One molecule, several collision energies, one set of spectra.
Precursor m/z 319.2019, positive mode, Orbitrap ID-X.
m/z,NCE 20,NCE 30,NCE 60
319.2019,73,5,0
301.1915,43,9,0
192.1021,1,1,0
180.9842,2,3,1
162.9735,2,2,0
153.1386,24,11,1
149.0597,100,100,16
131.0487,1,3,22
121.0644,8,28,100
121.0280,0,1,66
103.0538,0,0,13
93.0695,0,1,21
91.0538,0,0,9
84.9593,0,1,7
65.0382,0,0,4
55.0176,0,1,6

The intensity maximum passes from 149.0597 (C9H9O2+) at low energy to 121.0644 (C8H9O+) at high energy.
1. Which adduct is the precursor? [M+H]+
2. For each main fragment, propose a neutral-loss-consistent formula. 301.1915 C18H25N2O2+; 153.1386 C9H17N2+; 149.0597 C9H9O2+; 131.0487 C9H7O+; 121.0644 C8H9O+; 121.0280 C7H5O2+; 103.0538 C8H7+; 93.0695 C7H9+
3. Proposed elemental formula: C18H26N2O3
4. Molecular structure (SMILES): CCOc1ccccc1C(=O)N1CCN(CC(O)C2CC2)CC1
